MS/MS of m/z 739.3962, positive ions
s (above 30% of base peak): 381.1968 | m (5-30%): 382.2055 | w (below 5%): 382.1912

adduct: [2M+Na]+
formula: C16H30N4O3S
instrument: Bruker timsTOF Pro 2
collision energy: stepped 20/40/60 eV
ccs: 272.5
